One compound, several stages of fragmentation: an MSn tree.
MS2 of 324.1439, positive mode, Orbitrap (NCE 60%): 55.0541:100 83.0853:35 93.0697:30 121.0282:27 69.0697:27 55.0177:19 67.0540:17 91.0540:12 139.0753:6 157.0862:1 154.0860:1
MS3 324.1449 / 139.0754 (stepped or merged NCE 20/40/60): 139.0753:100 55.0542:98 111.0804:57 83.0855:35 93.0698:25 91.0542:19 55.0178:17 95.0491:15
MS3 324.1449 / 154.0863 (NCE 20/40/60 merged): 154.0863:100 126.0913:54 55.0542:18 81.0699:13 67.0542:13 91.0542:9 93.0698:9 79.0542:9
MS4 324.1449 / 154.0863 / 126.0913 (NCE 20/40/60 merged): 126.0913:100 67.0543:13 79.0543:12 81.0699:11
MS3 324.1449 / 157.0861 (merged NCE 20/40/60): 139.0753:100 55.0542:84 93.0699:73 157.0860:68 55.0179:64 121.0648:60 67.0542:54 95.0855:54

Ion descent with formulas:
C16H22NO6+, minus C8H11NO4 gives C8H11O2+
C16H22NO6+, minus C8H10O4 gives C8H12NO2+, minus CO gives C7H12NO+
C16H22NO6+, minus C8H9NO3 gives C8H13O3+
Which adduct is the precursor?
[M+H]+
Formula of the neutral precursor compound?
C16H21NO6
Tentative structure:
COC(=O)c1ccc(OC(=O)CCCCCCC(=O)NO)cc1
State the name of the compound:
Remetinostat
